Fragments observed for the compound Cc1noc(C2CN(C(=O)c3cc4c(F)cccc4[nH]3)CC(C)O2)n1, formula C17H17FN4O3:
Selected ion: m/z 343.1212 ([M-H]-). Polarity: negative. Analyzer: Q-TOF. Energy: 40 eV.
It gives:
mz,intensity
114.036,2
125.035,4
133.033,10
134.042,100
159.036,7
161.029,6
173.053,20
217.079,39
231.094,10
